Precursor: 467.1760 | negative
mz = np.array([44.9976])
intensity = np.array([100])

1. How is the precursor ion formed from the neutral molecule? [M+HCOO]-
2. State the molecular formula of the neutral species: C23H26N4O2S
3. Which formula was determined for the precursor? C24H27N4O4S-
4. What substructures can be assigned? amide, benzene ring, piperidine, thiophene, pyrimidine
5. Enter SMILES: Cc1ccc(-n2c(N3CCC(C(=O)NCC4CC4)CC3)nc3ccsc3c2=O)cc1
6. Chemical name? N-(CYCLOPROPYLMETHYL)-1-[3-(4-METHYLPHENYL)-4-OXO-3H,4H-THIENO[3,2-D]PYRIMIDIN-2-YL]PIPERIDINE-4-CARBOXAMIDE
7. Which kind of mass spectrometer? Orbitrap ID-X
8. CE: NCE 20
